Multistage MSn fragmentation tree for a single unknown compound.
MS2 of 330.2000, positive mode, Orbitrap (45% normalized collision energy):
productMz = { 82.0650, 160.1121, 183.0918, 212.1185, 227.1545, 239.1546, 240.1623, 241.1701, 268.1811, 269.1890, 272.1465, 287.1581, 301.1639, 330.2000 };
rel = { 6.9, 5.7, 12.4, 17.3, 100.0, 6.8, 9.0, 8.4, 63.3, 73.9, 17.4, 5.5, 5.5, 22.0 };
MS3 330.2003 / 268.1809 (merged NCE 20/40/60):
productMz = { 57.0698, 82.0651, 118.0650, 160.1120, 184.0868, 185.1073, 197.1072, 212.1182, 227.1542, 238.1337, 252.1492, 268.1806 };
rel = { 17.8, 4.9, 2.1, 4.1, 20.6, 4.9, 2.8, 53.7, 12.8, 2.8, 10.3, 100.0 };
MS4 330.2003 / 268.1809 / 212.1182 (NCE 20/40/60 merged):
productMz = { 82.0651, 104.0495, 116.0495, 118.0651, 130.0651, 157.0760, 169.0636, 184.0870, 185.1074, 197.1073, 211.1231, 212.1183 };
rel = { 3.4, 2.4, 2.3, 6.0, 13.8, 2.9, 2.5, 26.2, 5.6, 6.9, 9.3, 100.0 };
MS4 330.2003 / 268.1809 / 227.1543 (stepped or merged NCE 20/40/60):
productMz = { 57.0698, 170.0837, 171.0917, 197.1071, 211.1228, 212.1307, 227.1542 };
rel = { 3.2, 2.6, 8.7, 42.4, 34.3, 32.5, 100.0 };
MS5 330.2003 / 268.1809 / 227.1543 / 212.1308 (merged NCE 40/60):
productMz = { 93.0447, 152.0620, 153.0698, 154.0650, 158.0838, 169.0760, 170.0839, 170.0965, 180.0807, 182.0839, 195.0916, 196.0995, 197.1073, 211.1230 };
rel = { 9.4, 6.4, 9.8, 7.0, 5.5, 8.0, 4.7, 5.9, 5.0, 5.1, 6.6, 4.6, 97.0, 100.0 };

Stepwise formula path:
C19H28N3S+, minus C2H6S gives C17H22N3+, minus C4H8 gives C13H14N3+
C19H28N3S+, minus C2H6S gives C17H22N3+, minus C2H3N gives C15H19N2+, minus CH3 gives C14H16N2+
{"adduct": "[M+H]+", "formula": "C19H27N3S", "smiles": "c1cc(C2=NC3(CCNCC3)N=C2SCC)ccc1C(C)(C)C"}
